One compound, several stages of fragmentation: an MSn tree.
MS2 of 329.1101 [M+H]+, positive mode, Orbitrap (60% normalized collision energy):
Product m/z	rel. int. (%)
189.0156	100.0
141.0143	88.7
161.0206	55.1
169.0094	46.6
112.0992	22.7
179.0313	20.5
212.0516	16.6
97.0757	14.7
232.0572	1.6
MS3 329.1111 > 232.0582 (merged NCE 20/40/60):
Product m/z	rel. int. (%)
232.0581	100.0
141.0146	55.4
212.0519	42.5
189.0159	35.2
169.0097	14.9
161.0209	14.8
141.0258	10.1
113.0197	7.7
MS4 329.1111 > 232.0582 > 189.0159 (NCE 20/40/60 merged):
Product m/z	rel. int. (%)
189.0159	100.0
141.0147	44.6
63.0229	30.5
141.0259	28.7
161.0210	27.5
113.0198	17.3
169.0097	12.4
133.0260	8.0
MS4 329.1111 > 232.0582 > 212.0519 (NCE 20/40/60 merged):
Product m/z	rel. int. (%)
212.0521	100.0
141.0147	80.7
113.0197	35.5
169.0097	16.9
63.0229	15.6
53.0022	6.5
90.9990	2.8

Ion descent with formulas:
C15H16F3N2O3+ -(C5H7NO)-> C10H9F3NO2+ -(C2H5N)-> C8H4F3O2+
C15H16F3N2O3+ -(C5H7NO)-> C10H9F3NO2+ -(FH)-> C10H8F2NO2+
1. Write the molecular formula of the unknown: C15H15F3N2O3
2. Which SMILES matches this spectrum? O=C(c1cc(O)ccc1C(F)(F)F)N1CCN(C2CC2)C(=O)C1
